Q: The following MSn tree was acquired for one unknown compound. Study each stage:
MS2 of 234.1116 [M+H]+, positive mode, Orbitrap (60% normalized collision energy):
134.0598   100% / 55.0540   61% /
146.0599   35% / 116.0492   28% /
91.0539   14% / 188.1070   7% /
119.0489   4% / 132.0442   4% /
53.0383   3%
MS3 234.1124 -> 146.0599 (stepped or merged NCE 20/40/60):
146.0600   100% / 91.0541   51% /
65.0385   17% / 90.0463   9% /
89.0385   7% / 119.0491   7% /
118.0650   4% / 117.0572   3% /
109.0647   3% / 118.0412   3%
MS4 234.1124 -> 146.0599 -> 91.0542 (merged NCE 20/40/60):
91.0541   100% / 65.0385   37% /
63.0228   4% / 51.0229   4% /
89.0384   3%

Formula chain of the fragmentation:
C13H16NO3+ -(C4H8O2)-> C9H8NO+ -(C2HNO)-> C7H7+
Formula: C13H15NO3
Class: Organic acids and derivatives > Carboxylic acids and derivatives
Np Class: Alkaloids; Pseudoalkaloids
Name: (2R)-3-methyl-2-(1-oxo-2,3-dihydro-1H-isoindol-2-yl)butanoic acid
Smiles: CC(C)C(C(=O)O)N1Cc2ccccc2C1=O
